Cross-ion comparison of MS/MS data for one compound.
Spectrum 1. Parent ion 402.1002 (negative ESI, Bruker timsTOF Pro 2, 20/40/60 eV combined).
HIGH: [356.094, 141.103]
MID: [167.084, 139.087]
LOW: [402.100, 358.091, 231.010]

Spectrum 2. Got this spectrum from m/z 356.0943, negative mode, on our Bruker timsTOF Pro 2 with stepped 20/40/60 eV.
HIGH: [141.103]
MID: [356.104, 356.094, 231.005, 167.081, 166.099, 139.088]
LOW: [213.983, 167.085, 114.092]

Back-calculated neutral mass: 357.1020 from 402.1002 as [M+HCOO]-, 357.1016 from 356.0943 as [M-H]-.
Q: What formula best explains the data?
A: C16H21Cl2N3O2
Q: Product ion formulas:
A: from the [M+HCOO]- precursor, 356.094 C16H20Cl2N3O2-, 231.010 C9H9Cl2N2O-, 141.103 C7H13N2O-, 139.087 C7H11N2O-
Q: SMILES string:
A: C1CCC(C(=O)NC)C1NC(=O)NC(C)c1ccc(Cl)cc1Cl
